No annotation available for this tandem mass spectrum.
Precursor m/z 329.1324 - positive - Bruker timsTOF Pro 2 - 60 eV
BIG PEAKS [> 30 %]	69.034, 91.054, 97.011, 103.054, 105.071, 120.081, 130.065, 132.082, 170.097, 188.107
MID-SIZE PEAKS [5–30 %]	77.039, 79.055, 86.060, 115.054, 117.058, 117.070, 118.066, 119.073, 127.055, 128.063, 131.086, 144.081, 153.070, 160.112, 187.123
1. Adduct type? [M+H]+
2. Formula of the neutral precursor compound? C18H20N2O2S
3. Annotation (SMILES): O=C(Cc1cccs1)NC(CN1CCCC1=O)c1ccccc1
